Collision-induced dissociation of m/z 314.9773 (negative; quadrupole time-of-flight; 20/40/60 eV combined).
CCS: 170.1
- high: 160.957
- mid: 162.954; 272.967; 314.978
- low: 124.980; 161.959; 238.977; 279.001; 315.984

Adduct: [M-H]-
Formula: C12H10Cl2N2O2S
Rdbe: 8
Groups: amide, benzene ring, thiazole, aryl chloride
Name: N-{4-[(2,3-dichlorophenoxy)methyl]-1,3-thiazol-2-yl}acetamide
Smiles: CC(=O)Nc1nc(COc2cccc(Cl)c2Cl)cs1
